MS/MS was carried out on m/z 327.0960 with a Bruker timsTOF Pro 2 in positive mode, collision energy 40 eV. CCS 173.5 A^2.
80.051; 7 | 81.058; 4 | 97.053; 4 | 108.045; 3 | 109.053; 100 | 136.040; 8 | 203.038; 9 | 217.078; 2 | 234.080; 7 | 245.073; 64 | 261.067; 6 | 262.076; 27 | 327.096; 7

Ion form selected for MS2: [M+H]+
Possible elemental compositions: C18H15FN2OS (-0.6 ppm), C15H13F3N2O3 (+2.7 ppm), C15H19O6P (-9.8 ppm); 81 CHNOPSFCl formulas within 10 ppm
Q: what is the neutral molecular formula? C15H13F3N2O3
Looking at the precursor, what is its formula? C15H14F3N2O3+
Fragment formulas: 262.076 C13H11FN2O3+, 261.067 C13H10FN2O3+, 81.058 C5H7N+
Top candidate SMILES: Cn1cc(C(=O)Nc2ccc(F)cc2OCC(F)F)ccc1=O
